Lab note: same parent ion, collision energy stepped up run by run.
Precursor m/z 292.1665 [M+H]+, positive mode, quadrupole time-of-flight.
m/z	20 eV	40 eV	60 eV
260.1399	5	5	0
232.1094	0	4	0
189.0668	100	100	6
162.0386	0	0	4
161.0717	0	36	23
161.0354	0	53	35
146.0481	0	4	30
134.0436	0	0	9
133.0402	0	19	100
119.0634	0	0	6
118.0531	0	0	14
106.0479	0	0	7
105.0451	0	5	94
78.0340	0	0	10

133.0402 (C7H5N2O+) becomes the base peak at high energy, while 189.0668 (C10H9N2O2+) holds that role at low energy.
What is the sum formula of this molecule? C15H21N3O3. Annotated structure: CCN(CCOC)C(=O)c1ccc2c(c1)[nH]c(=O)n2CC.
